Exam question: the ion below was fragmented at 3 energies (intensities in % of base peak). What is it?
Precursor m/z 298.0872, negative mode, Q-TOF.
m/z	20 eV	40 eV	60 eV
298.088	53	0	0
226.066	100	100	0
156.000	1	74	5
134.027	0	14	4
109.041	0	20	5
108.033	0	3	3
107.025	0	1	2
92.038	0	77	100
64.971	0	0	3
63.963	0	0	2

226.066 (C9H12N3O2S-) rules the low-energy spectrum, and 92.038 (C5H4N2-) rules the high-energy one.
Which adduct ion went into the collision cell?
[M-H]-
Write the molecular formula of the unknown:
C12H17N3O4S
Please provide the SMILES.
O=C(O)CCNc1cc(S(=O)(=O)N2CCCC2)ccn1
